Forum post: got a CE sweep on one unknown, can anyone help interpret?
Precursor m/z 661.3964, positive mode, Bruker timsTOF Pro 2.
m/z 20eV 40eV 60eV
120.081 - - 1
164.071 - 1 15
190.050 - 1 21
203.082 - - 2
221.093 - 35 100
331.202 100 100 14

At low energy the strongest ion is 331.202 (C19H27N2O3+), but at high energy 221.093 (C11H13N2O3+) outgrows it.
1. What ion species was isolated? [2M+H]+
2. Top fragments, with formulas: 331.202 C19H27N2O3+; 221.093 C11H13N2O3+; 190.050 C10H8NO3+; 164.071 C9H10NO2+
3. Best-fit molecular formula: C19H26N2O3
4. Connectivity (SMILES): CN(C(=O)c1ccc(N2CCOC2=O)cc1)C1CCCCCCC1
5. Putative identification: N-cyclooctyl-N-methyl-4-(2-oxo-1,3-oxazolidin-3-yl)benzamide
